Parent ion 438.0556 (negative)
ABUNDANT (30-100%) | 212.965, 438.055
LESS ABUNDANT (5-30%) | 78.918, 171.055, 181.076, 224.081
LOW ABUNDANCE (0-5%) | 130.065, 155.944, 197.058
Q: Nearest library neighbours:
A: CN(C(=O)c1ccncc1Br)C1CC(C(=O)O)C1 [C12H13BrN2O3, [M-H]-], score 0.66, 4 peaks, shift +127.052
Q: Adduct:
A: [M-H]-
Q: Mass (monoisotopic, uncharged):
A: 439.0644
Q: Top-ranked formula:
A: C20H18BrN5O2
Q: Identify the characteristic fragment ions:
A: 78.918 = bromide
Q: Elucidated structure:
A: Cc1ccc2[nH]c(-c3nc(CCN(C)C(=O)c4cncc(Br)c4)no3)cc2c1
Q: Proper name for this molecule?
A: 5-BROMO-N-METHYL-N-{2-[5-(5-METHYL-1H-INDOL-2-YL)-1,2,4-OXADIAZOL-3-YL]ETHYL}PYRIDINE-3-CARBOXAMIDE
Q: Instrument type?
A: Orbitrap ID-X
Q: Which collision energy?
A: NCE 20%
